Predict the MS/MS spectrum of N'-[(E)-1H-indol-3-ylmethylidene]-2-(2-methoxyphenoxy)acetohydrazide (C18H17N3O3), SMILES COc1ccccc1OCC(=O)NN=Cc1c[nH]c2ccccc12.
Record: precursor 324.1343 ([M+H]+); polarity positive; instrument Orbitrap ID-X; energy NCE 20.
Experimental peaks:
324.134|100 (C18H18N3O3+),
172.087|77 (C10H10N3+),
143.060|24 (C9H7N2+),
200.082|22 (C11H10N3O+),
201.090|14 (C11H11N3O+),
170.060|8,
160.087|8 (C9H10N3+),
137.060|7 (C8H9O2+),
125.060|4 (C7H9O2+),
157.076|4,
306.124|4 (C18H16N3O2+),
159.079|3 (C9H9N3+),
158.071|3 (C9H8N3+),
182.081|3 (C9H12NO3+)
